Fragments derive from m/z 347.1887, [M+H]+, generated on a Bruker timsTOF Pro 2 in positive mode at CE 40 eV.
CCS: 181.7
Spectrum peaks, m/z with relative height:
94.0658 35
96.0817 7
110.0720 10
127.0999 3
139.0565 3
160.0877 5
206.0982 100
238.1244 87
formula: C18H23FN4O2
smiles: COC1CC(c2nc(C3CC3)n[nH]2)N(CCOc2ccc(F)cc2)C1
